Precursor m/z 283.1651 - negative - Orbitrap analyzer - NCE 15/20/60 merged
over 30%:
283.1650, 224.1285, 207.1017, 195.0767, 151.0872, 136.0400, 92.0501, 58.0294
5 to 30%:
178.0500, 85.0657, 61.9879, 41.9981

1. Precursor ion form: [M-H]-
2. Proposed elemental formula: C14H24N2O4
3. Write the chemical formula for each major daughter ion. 224.1285 C12H18NO3-, 207.1017 C12H15O3-, 195.0767 C9H11N2O3-, 151.0872 C8H11N2O-, 136.0400 C7H6NO2-, 92.0501 C6H6N-, 58.0294 C2H4NO-, 41.9981 CNO-
4. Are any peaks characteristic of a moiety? 41.9981 = cyanate
5. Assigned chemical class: Amino acids, peptides, and analogues
6. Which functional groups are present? carboxylic acid; amide; primary amine
7. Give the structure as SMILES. C(C)C(CC)OC1C=C(C(=O)O)CC(N)C1NC(C)=O
8. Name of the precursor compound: Oseltamivir acid
